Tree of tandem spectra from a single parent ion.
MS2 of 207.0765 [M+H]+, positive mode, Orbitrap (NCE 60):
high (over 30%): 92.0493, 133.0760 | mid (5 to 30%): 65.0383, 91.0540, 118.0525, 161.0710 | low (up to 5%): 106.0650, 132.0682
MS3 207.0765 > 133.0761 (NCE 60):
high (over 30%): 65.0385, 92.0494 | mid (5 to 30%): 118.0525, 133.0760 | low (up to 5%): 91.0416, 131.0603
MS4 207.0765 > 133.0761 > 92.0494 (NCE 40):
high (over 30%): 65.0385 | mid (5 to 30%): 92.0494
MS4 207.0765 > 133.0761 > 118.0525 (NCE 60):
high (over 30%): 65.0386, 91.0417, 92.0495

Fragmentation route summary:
C10H11N2O3+ -(C2H2O3)-> C8H9N2+ -(C2H3N)-> C6H6N+
C10H11N2O3+ -(C2H2O3)-> C8H9N2+ -(CH3)-> C7H6N2+
Which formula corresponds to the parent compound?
C10H10N2O3
Report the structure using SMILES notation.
OC(=O)Cn1c(=O)n(C)c2ccccc21
